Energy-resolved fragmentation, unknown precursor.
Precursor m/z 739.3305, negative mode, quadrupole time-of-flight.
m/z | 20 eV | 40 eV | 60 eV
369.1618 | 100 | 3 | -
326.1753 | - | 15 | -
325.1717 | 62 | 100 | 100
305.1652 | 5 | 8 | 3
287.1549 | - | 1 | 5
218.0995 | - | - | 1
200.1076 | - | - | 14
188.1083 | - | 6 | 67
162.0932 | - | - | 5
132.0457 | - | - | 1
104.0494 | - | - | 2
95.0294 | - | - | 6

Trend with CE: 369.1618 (C21H22FN2O3-) dominant early, 325.1717 (C20H22FN2O-) dominant late.
1. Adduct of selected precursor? [2M-H]-
2. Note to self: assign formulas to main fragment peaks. 369.1618 C21H22FN2O3-, 325.1717 C20H22FN2O-, 200.1076 C13H14NO-, 188.1083 C12H14NO-
3. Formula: C21H23FN2O3
4. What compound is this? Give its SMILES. N1(Cc2cccc(F)c2)CCCC(C(=O)NC(C(=O)O)c2ccccc2)C1
